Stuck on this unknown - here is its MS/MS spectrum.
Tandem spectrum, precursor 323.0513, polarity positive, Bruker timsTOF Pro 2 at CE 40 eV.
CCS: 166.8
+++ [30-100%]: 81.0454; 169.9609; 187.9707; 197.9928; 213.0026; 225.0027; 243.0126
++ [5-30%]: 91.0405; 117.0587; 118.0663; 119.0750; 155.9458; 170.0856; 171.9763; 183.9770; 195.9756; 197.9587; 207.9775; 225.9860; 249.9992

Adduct [M+H]+ -> M = 323.0513 - 1.0073 = 322.0440 Da
The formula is C13H15BrN4O (+3.4 ppm, RDBE 8).
Top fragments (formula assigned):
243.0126 C9H12BrN2O+, loss of C4H4N2
225.9860 C9H9BrNO+, loss of C4H7N3
225.0027 C9H10BrN2+, loss of C4H6N2O
213.0026 C8H10BrN2+, loss of C5H6N2O
207.9775 C9H7BrN+, loss of C4H9N3O
197.9928 C8H9BrN+, loss of C5H7N3O
187.9707 C6H7BrNO+, loss of C7H9N3
169.9609 C6H5BrN+, loss of C7H11N3O
81.0454 C4H5N2+, loss of C9H11BrN2O
All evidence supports C13H15BrN4O with the connectivity Brc1cncc(C2OCCC2NCc2cc[nH]n2)c1.
